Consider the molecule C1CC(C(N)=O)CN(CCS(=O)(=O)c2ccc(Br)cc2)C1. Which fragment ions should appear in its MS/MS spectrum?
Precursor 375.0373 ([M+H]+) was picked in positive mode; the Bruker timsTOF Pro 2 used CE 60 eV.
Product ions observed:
218.912 / 10 [C6H4BrO2S+]; 156.947 / 21; 141.105 / 37; 138.093 / 12 [C8H12NO+]; 110.097 / 74 [C7H12N+]; 98.061 / 13 [C5H8NO+]; 96.081 / 100 [C6H10N+]; 84.081 / 53 [C5H10N+]; 83.073 / 55 [C5H9N+]; 82.065 / 18 [C5H8N+]; 70.066 / 10 [C4H8N+]; 68.049 / 14 [C4H6N+]
Ion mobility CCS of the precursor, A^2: 177.4
